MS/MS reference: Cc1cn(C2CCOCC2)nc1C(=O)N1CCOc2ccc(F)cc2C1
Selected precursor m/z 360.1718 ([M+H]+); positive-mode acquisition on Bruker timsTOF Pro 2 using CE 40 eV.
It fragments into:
108.0559 [15]
109.0399 [42]
123.0559 [8]
152.0825 [100]
164.0827 [4]
168.0818 [3]
180.0826 [12]
288.1151 [2]
